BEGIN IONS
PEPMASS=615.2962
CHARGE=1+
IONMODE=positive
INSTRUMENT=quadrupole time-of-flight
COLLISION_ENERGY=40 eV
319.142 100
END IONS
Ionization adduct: [2M+Na]+. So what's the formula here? C18H20N2O2.
